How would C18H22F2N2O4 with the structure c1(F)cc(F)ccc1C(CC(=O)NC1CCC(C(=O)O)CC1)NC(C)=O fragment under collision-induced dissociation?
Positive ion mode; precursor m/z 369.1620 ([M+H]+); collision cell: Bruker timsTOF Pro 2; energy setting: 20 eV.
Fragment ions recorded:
Peak m/z  Abund
109.065   72
127.076   352
142.047   142
144.103   556
152.071   152
167.031   285
170.082   171
184.057   614
226.068   1000
310.126   178
327.152   91
369.163   651
